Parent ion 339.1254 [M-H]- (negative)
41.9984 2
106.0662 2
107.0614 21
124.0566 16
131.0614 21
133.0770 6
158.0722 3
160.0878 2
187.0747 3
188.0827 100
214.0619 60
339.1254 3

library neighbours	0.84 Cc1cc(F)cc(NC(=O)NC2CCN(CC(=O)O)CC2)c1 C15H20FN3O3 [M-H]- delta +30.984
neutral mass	340.1336
formula	C18H17FN4O2
fragments	214.0619 C11H8N3O2-, 188.0827 C10H10N3O-, 187.0747 C10H9N3O-, 133.0770 C8H9N2-, 131.0614 C8H7N2-, 124.0566 C7H7FN-
rdbe	12
smiles	Cc1ccn2c(=O)c(NC(=O)Nc3ccc(C)c(F)c3)c(C)nc2c1
instrument	Orbitrap ID-X, MSn scans merged into one pseudo-MS2
collision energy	NCE 15/20/40/60 merged
